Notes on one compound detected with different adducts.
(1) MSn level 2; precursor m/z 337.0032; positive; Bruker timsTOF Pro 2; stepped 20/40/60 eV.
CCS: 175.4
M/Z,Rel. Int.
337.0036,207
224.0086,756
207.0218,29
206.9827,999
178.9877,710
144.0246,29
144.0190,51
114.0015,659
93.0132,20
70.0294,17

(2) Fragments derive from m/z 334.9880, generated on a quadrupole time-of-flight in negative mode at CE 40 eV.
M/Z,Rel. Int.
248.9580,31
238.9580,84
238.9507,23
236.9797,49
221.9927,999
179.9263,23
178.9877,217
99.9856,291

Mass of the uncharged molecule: 335.9959 from 337.0032 as [M+H]+; 335.9953 from 334.9880 as [M-H]-.
formula	C12H8ClF3N2O2S
fragments	from the [M+H]+ precursor, 224.0086 C8H6ClF3NO+, 178.9877 C7H3ClF3+
smiles	O=C(NCc1csc(=O)[nH]1)c1ccc(Cl)c(C(F)(F)F)c1
